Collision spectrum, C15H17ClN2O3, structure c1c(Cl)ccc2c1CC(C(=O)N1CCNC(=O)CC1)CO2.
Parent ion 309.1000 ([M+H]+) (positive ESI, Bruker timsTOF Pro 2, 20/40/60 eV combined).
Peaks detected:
- 115.0874  1.000 "C5H11N2O+"
- 167.0267  0.697 "C9H8ClO+"
- 86.0612  0.671 "C4H8NO+"
- 103.0554  0.611 "C8H7+"
- 139.0319  0.539 "C8H8Cl+"
- 309.1009  0.529 "C15H18ClN2O3+"
- 98.0610  0.446 "C5H8NO+"
- 238.0657  0.400 "C12H13ClNO2+"
- 132.0574  0.283
- 237.0795  0.282 "C12H14ClN2O+"
- 97.0769  0.275 "C5H9N2+"
- 131.0501  0.153 "C9H7O+"
- 291.0903  0.121 "C15H16ClN2O2+"
- 77.0399  0.119 "C6H5+"
- 267.0900  0.078 "C13H16ClN2O2+"
- 195.0221  0.040 "C10H8ClO2+"
CCS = 170.3
